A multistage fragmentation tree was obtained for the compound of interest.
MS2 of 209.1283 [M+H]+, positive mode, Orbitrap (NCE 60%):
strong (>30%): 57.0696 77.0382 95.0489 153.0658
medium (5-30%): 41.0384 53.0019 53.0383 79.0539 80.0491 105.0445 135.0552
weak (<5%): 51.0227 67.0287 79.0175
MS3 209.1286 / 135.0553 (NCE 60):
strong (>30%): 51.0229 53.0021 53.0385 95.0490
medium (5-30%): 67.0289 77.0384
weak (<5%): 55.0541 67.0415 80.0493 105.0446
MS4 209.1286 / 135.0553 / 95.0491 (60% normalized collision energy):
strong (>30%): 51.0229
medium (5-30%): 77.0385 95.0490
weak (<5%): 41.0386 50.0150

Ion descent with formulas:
C11H17N2O2+, minus C4H10O gives C7H7N2O+, minus CN2 gives C6H7O+
{"formula": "C11H16N2O2", "smiles": "CC(C)(C)n1nc(C(=O)O)cc1C1CC1"}
